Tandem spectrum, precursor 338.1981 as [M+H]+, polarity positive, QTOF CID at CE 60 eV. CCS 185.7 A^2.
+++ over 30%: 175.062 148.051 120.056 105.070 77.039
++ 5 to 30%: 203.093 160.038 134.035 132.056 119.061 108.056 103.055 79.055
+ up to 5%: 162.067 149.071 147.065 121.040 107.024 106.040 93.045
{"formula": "C19H23N5O", "name": "1-ethyl-N,1'-dimethyl-N-(1-phenylethyl)-1H,1'H-[3,4'-bipyrazole]-4-carboxamide", "smiles": "CCn1cc(C(=O)N(C)C(C)c2ccccc2)c(-c2cnn(C)c2)n1"}
